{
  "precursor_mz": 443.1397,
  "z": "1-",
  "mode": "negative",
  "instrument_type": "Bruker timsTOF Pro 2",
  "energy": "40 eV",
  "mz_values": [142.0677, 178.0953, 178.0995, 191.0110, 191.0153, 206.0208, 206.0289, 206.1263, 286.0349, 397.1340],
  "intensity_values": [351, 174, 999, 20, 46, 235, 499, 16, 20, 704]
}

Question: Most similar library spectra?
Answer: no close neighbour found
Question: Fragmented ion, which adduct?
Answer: [M+HCOO]-
Question: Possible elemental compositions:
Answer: C20H22N4O3S (+0.6 ppm), C14H27ClF4N2O2S (-0.7 ppm), C18H24FN2O5P (+2.0 ppm), C23H24FO3P (-8.1 ppm); 148 CHNOPSFCl formulas within 10 ppm
Question: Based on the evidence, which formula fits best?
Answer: C20H22N4O3S
Question: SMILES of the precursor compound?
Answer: Cn1cc(C(N)=O)c(C2CCCN(S(=O)(=O)c3cccc4ccccc34)C2)n1
